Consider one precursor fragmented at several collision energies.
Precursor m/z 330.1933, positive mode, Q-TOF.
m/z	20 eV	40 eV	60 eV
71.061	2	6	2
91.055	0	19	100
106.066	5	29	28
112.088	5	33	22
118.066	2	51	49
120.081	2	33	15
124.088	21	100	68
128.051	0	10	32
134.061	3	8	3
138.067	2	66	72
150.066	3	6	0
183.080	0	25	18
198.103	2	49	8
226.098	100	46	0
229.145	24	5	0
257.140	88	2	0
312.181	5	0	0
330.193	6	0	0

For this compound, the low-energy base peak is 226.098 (C13H12N3O+) and the high-energy base peak is 91.055 (C7H7+).
Question: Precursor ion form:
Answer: [M+H]+
Question: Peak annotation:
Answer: 257.140 C14H17N4O+, 229.145 C13H17N4+, 226.098 C13H12N3O+, 198.103 C12H12N3+, 138.067 C6H8N3O+, 128.051 C9H6N+, 124.088 C6H10N3+, 120.081 C8H10N+
Question: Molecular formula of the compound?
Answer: C17H23N5O2
Question: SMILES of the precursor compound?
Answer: CC(=O)N(C)Cc1ccccc1NCC(=O)Nc1cc(C)nn1C
